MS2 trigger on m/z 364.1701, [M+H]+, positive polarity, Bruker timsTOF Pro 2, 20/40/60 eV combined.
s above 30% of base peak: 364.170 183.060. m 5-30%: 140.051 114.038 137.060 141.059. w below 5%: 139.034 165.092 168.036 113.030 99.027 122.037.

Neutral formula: C18H25N3O3S
Structural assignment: CCOc1ccc(CNC(=O)NC(C)c2sc(C)nc2C)cc1OC
